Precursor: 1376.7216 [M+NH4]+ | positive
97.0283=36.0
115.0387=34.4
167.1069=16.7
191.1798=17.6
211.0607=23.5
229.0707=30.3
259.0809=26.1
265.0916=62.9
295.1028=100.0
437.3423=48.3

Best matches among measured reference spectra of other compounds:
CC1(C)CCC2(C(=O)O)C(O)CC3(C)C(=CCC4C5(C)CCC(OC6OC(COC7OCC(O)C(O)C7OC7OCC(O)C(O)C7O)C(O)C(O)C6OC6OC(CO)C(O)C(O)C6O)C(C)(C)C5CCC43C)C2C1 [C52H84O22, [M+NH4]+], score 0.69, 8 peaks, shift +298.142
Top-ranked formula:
C67H106O28
Compound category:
Prenol lipids / Terpene glycosides
Suggested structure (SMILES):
C(O)C1OC(OC2C(OC3CCC4(C)C(CCC5(C)C4CC=C4C6CC(C)(C)C(OC(=O)C(C)=CCCC(C)(O)C=C)CC6(C(=O)O)CCC45C)C3(C)C)OC(COC3OCC(O)C(O)C3O)C(O)C2OC2OCC(O)C(O)C2O)C(OC2OCC(O)C(O)C2O)C(O)C1O
Which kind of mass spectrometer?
Orbitrap ID-X
Energy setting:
NCE 20
